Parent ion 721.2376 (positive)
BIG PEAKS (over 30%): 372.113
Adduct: [2M+Na]+
Neutral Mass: 349.1238
Formula: C17H17F2N3O3
Instrument: Bruker timsTOF Pro 2
Collision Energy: 20 eV
Ccs: 258.8
